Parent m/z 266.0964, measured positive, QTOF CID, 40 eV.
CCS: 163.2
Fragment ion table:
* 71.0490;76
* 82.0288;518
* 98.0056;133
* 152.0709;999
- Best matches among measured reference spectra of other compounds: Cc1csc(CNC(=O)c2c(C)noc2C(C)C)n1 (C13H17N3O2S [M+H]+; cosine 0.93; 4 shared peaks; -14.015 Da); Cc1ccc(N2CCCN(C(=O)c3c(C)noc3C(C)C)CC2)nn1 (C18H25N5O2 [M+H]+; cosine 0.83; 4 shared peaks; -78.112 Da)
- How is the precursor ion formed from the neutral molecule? [M+H]+
- Candidate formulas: C20H11N (-0.1 ppm), C10H9F2N7 (+1.4 ppm), C12H15N3O2S (+2.4 ppm), C11H17ClFNO3 (+3.9 ppm), C5H15F3N5O2P (-9.1 ppm); 23 CHNOPSFCl formulas within 10 ppm
- Give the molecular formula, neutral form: C12H15N3O2S
- Which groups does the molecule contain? amide; thiazole
- SMILES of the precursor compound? Cc1noc(C(C)C)c1C(=O)NCc1nccs1
- Identify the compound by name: 3-methyl-5-(propan-2-yl)-N-[(1,3-thiazol-2-yl)methyl]-1,2-oxazole-4-carboxamide
